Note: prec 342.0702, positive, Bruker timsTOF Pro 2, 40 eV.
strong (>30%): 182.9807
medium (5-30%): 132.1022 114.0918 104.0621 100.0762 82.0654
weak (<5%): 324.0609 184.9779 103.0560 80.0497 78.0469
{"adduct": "[M+H]+", "formula": "C15H20BrNO3", "fragments": "182.9807 C8H8Br+, 132.1022 C6H14NO2+, 82.0654 C5H8N+", "rdbe": "6", "smiles": "COC1CC(CO)N(C(=O)Cc2cccc(Br)c2C)C1"}
